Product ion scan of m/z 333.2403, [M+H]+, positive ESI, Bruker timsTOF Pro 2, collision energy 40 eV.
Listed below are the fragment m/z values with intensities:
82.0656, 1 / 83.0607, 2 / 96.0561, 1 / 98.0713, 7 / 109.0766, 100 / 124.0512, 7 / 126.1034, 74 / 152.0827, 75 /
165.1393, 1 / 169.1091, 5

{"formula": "C17H28N6O", "groups": "urea; pyrazole", "smiles": "CCc1cc(NC(=O)NC(C)c2cn(C(C)(C)C)nc2C)n(C)n1", "name": "1-[1-(1-tert-butyl-3-methyl-1H-pyrazol-4-yl)ethyl]-3-(3-ethyl-1-methyl-1H-pyrazol-5-yl)urea"}
